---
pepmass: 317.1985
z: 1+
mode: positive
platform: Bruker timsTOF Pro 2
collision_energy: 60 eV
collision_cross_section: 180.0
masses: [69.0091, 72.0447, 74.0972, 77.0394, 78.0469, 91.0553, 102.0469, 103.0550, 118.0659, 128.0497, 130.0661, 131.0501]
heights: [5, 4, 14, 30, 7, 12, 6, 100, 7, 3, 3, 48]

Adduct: [M+H]+
Neutral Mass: 316.1899
Precursor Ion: C17H25N4O2+
Fragments: 131.0501 C9H7O+, 103.0550 C8H7+, 77.0394 C6H5+
Diagnostic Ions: 91.0553 = benzyl/tropylium, 77.0394 = phenyl
Formula: C17H24N4O2
Rdbe: 8
Groups: urea; benzene ring
Smiles: CCc1noc(-c2ccc(CCNC(=O)N(CC)CC)cc2)n1
